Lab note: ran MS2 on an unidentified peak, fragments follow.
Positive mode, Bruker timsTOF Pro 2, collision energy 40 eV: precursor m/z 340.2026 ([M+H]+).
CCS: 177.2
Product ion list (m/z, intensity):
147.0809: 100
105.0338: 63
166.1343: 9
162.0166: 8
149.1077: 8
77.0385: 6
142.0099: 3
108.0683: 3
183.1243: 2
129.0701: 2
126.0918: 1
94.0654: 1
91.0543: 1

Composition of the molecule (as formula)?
C20H25N3O2
Suggested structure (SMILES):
O=C(N1CCC(Cc2ncc[nH]2)CC1)C1(c2ccccc2)CCCO1
So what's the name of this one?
4-[(1H-imidazol-2-yl)methyl]-1-(2-phenyloxolane-2-carbonyl)piperidine
